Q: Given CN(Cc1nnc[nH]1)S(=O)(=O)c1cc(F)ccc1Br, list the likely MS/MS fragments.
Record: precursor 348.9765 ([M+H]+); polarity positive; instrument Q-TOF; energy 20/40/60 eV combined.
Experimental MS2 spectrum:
+ [0-5%] | 111.0673,175.0540,279.9462 [C8H8BrFNO2S+]
++ [5-30%] | 94.0220 [C6H3F+],200.9467,236.9019 [C6H3BrFO2S+],267.9448 [C7H8BrFNO2S+]
+++ [30-100%] | 82.0410,83.0486,172.9404 [C6H3BrF+],348.9773 [C10H11BrFN4O2S+]
